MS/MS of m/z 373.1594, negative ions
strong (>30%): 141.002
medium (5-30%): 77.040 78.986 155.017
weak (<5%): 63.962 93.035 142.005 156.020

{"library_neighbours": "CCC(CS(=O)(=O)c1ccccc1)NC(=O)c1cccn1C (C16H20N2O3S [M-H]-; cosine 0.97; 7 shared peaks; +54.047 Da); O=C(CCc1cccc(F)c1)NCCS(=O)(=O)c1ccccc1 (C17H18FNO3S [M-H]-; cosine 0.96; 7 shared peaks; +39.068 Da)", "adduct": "[M-H]-", "neutral_mass": "374.1664", "formula": "C20H26N2O3S", "precursor_ion": "C20H25N2O3S-", "fragments": "155.017 C7H7O2S-; 141.002 C6H5O2S-; 77.040 C6H5-", "groups": "amide, sulfone, benzene ring", "smiles": "CCC(CS(=O)(=O)c1ccccc1)NC(=O)c1cccn1C1CCCC1", "instrument": "Bruker timsTOF Pro 2", "collision_energy": "40 eV", "ccs": "186.6"}
